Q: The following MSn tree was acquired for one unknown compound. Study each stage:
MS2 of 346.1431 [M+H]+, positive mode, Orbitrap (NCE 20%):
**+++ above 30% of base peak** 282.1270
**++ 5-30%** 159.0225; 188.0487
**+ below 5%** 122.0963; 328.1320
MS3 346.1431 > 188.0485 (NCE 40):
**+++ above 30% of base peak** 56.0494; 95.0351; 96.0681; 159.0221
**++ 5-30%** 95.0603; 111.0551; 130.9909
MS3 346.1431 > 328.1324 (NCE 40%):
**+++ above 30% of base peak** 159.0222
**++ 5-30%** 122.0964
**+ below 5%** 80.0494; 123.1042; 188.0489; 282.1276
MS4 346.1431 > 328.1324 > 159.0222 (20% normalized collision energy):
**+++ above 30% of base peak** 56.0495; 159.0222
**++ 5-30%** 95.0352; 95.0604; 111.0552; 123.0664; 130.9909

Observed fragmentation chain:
C14H24N3O5S+ -(C8H14O3)-> C6H10N3O2S+
C14H24N3O5S+ -(H2O)-> C14H22N3O4S+ -(C9H15NO2)-> C5H7N2O2S+
{"formula": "C14H23N3O5S", "smiles": "CCn1cc(S(=O)(=O)N2CCC(O)(C(C)(C)C(=O)O)CC2)cn1"}
